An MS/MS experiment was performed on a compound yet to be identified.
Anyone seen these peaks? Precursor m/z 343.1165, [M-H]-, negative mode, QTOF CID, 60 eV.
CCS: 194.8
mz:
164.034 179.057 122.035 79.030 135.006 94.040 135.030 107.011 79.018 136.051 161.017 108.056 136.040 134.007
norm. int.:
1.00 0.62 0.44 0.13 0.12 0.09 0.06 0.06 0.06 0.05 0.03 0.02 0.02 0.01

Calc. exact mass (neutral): 344.1233. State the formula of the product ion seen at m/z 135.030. C5H3N4O-. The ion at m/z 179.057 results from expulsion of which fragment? C8H8N2O2. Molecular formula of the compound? C15H16N6O4. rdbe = 11. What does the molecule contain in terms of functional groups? amide; methoxy; pyridine; imidazole; pyrimidine. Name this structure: 2-(1,3-dimethyl-2,6-dioxo-2,3,6,7-tetrahydro-1H-purin-7-yl)-N-(6-methoxypyridin-2-yl)acetamide. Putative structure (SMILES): COc1cccc(NC(=O)Cn2cnc3c2c(=O)n(C)c(=O)n3C)n1.
